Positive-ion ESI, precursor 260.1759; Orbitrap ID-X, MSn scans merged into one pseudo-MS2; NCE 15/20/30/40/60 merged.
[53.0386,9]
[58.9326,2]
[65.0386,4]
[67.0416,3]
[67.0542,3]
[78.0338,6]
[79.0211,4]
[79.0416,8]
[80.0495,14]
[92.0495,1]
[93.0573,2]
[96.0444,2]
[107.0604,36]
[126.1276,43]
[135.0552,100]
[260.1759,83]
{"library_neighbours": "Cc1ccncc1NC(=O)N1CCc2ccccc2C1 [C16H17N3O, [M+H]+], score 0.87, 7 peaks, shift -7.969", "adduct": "[M+H]+", "formula": "C15H21N3O", "fragments": "135.0552 C7H7N2O+, 126.1276 C8H16N+, 107.0604 C6H7N2+, 80.0495 C5H6N+, 53.0386 C4H5+", "smiles": "Cc1ccncc1NC(=O)N1CCC2(CCCC2)C1"}
